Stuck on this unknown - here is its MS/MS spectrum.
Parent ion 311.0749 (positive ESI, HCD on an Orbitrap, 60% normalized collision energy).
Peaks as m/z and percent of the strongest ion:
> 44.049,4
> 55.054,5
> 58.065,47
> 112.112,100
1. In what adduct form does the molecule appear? [M+H]+
2. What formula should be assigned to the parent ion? C14H20BrN2O+
3. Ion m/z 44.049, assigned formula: C2H6N+
4. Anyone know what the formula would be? C14H19BrN2O
5. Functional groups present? amide, tertiary amine, benzene ring, aryl bromide
6. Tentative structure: O=C(CN1CCCCCC1)Nc1ccc(Br)cc1
